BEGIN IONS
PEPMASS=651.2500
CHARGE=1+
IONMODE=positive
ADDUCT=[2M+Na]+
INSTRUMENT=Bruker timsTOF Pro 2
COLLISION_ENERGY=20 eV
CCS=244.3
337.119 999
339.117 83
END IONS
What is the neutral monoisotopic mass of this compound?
314.1300
Molecular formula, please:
C14H22N2O4S
